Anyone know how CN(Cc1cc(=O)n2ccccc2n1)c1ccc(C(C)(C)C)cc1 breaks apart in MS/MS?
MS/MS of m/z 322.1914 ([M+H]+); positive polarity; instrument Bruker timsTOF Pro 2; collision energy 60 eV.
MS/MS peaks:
mz_array = [105.047, 107.074, 108.081, 118.068, 120.081, 131.062, 132.082, 133.090, 146.097, 148.113, 161.120, 176.144]
intensity_array = [5, 9, 8, 6, 23, 16, 11, 36, 12, 100, 5, 5]
ann = ["", "C7H9N+", "C7H10N+", "C8H8N+", "C8H10N+", "C8H7N2+", "", "", "C10H12N+", "C10H14N+", "C11H15N+", "C12H18N+"]
